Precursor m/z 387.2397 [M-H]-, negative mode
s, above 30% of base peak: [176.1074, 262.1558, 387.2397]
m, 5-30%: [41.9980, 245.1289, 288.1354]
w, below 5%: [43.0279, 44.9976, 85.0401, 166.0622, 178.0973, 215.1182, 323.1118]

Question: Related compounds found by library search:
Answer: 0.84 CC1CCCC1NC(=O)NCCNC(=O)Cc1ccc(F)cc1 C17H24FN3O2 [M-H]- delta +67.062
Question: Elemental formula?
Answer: C21H32N4O3
Question: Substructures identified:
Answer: amide; urea; benzene ring
Question: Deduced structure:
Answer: CC(C)(C)C(=O)Nc1ccc(C(=O)NCCNC(=O)NC2CCCCC2)cc1
Question: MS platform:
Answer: Orbitrap ID-X
Question: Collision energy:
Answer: merged NCE 20/45/60
